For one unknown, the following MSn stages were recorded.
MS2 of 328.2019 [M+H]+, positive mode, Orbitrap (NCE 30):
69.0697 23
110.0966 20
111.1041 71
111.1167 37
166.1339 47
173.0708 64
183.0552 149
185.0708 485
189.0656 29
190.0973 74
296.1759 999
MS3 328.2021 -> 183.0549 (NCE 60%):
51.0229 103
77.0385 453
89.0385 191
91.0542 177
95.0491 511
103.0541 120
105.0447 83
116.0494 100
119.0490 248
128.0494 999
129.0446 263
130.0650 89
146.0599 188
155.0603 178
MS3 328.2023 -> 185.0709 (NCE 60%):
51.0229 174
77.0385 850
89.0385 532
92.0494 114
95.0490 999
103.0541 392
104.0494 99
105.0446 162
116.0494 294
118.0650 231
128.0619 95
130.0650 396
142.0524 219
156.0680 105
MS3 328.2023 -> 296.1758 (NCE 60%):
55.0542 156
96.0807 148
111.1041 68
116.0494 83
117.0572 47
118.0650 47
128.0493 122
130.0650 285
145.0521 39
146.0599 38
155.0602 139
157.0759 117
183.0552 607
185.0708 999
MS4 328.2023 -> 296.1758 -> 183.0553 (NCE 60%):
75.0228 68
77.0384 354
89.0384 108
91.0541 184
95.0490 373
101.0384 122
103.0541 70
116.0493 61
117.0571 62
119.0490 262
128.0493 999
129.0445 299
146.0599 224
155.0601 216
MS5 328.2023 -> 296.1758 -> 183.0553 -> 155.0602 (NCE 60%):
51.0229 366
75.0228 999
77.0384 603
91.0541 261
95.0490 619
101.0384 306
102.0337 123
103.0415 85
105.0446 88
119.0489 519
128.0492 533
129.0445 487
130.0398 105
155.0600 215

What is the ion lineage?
C19H26N3O2+ -(C8H19NO)-> C11H7N2O+
C19H26N3O2+ -(C8H17NO)-> C11H9N2O+
C19H26N3O2+ -(CH4O)-> C18H22N3O+ -(C7H15N)-> C11H7N2O+ -(CO)-> C10H7N2+
FORMULA	C19H25N3O2
SMILES	c1(C(=O)N2CC(C)CC(C)C2)cnn(-c2ccccc2)c1COC
